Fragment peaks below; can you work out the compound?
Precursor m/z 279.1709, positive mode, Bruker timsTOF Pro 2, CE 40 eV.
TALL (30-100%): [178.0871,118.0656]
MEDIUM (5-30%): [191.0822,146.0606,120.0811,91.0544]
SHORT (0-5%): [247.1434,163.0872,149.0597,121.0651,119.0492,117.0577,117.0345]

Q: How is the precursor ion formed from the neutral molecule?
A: [M+H]+
Q: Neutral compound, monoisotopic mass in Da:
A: 278.1630
Q: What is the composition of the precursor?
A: C15H23N2O3+
Q: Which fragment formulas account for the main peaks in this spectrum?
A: 191.0822 C10H11N2O2+, 178.0871 C10H12NO2+, 146.0606 C9H8NO+, 118.0656 C8H8N+, 91.0544 C7H7+
Q: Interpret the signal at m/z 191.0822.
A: C10H11N2O2+
Q: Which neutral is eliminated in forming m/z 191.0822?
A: C5H12O
Q: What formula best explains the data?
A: C15H22N2O3
Q: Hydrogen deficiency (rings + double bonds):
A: 6
Q: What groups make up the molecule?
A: ester; amide; methoxy; aniline nitrogen; benzene ring
Q: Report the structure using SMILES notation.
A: COC(=O)c1ccc(C)c(NCC(=O)NC(C)(C)C)c1
